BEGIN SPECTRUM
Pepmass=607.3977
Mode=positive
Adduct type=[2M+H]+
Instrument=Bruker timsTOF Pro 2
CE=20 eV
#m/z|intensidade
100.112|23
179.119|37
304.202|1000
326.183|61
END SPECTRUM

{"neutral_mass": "303.1947", "formula": "C17H25N3O2", "precursor_ion": "C34H51N6O4+", "rdbe": "7", "smiles": "CC(=O)Nc1cccc(C(C)NC(=O)NC2CCCCC2)c1"}
